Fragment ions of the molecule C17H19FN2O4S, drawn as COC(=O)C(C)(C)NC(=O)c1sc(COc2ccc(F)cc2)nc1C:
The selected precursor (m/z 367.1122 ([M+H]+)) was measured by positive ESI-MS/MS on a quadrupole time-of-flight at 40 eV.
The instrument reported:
Tall (above 30% of base peak):
112.0222, 139.0095, 140.0173, 196.0672, 256.0884
Medium (5-30%):
72.0037, 85.0114, 111.0147, 116.0711 [C5H10NO2+], 118.0868 [C5H12NO2+], 126.0377, 127.0335, 154.0329, 155.0303, 156.0354 [C6H8N2OS+], 167.0643 [C8H11N2S+], 195.0594, 227.0855, 250.0336 [C12H9FNO2S+], 255.0806
CCS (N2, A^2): 192.1
